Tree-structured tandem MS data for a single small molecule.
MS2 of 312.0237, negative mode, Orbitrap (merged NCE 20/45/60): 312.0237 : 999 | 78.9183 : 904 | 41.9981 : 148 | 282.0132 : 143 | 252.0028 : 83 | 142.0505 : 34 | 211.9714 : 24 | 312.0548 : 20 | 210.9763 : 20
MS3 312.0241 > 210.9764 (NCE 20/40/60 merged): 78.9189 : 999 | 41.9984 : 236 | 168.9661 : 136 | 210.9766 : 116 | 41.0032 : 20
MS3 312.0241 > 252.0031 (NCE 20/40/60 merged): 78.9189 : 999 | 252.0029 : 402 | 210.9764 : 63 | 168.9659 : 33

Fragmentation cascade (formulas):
C13H15BrNO3- -(C2H4O2)-> C11H11BrNO-
Q: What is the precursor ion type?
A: [M-H]-
Q: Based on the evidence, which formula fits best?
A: C13H16BrNO3
Q: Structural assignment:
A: Cc1c(Br)cccc1C(=O)NC1(CO)CCOC1
